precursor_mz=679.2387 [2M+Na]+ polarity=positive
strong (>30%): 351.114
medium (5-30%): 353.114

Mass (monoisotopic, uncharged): 328.1245. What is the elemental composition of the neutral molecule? C18H20N2O2S. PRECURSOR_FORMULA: C36H40N4NaO4S2+. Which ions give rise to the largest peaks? 351.114 C18H20N2NaO2S+. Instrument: Bruker timsTOF Pro 2. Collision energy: 60 eV. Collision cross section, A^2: 257.8.
